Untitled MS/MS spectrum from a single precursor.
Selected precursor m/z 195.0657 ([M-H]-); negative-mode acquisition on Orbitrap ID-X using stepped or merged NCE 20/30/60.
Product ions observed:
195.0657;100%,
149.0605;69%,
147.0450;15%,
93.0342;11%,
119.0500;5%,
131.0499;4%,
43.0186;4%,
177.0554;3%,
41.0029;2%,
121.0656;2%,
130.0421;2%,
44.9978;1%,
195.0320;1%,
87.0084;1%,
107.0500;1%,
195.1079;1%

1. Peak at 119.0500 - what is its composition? C8H7O-
2. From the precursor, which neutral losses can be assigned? CH2O2 (formic acid (or H2O + CO)) to 149.0605
3. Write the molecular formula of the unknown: C10H12O4
4. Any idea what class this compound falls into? 1-hydroxy-2-unsubstituted benzenoids
5. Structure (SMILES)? O=C(O)C(O)CCc1ccc(O)cc1
